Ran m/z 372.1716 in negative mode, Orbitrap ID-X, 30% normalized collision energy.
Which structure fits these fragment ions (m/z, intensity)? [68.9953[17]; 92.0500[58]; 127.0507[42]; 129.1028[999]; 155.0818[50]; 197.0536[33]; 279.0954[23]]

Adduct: [M-H]-
Candidate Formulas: C14H29ClFN3O5 (+2.4 ppm), C20H24FN3O3 (-3.5 ppm), C16H20FN9O (+3.7 ppm), C11H26F2N7O3P (-3.8 ppm); 34 CHNOPSFCl formulas within 5 ppm
Formula: C20H24FN3O3
Smiles: CCCNC(=O)C(C)NC(=O)NCc1cccc(Oc2ccccc2F)c1
